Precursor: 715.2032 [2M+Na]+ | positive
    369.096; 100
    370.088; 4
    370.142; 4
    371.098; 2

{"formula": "C19H14N4O3", "fragments": "369.096 C19H14N4NaO3+", "rdbe": "15", "instrument": "Bruker timsTOF Pro 2", "collision_energy": "20 eV", "ccs": "262.3"}
